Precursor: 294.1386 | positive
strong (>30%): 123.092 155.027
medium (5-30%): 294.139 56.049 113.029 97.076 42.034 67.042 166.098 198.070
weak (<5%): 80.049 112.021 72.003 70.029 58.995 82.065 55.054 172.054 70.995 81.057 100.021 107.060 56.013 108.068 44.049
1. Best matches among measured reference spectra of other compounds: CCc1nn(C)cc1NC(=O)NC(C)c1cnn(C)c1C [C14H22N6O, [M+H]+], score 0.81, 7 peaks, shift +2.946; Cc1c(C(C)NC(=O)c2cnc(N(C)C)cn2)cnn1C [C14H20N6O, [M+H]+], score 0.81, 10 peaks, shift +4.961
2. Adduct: [M+H]+
3. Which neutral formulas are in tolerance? C13H19N5OS (+1.0 ppm), C11H21FN3O3P (+3.0 ppm), C8H14F3N9 (-3.8 ppm); 11 CHNOPSFCl formulas within 5 ppm
4. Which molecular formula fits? C13H19N5OS
5. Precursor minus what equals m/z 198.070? C5H8N2
6. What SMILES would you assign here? Cc1ncc(CNC(=O)NC(C)c2cnn(C)c2C)s1
7. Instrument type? Orbitrap ID-X, MSn scans merged into one pseudo-MS2
8. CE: stepped or merged NCE 20/30/40/60
